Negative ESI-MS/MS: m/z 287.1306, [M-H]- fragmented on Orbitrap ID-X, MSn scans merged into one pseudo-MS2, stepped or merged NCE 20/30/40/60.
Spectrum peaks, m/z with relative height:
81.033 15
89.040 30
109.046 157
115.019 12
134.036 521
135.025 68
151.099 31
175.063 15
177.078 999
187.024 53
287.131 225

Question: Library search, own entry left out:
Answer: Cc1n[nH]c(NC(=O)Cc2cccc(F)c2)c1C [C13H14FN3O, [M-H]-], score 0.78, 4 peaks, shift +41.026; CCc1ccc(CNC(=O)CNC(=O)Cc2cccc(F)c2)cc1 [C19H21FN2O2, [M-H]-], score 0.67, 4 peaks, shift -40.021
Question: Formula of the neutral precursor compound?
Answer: C15H17FN4O
Question: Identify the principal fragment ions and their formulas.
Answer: 177.078 C8H9N4O-; 134.036 C6H4N3O-; 109.046 C7H6F-
Question: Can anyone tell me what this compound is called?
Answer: 2-(3-fluorophenyl)-N-[5-(pyrrolidin-3-yl)-1H-pyrazol-4-yl]acetamide
Question: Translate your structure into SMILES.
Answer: O=C(Cc1cccc(F)c1)Nc1cn[nH]c1C1CCNC1
